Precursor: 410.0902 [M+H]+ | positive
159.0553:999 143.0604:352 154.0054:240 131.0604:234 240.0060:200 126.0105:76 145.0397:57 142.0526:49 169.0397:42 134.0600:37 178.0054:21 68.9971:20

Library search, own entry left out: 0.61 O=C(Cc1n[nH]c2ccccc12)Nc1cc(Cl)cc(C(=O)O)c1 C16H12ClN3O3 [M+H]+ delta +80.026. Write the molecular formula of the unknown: C21H16ClN3O4. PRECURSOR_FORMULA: C21H17ClN3O4+. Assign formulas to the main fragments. 131.0604 C8H7N2+; 126.0105 C6H5ClN+. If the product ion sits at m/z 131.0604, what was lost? C13H10ClNO4. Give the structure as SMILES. CCOC(=O)c1c(Nc2ccccc2Cl)oc(C=C2C=Nc3ncccc32)c1O. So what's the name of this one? Cdc7-IN-1. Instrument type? Orbitrap ID-X. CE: 60% (normalized).
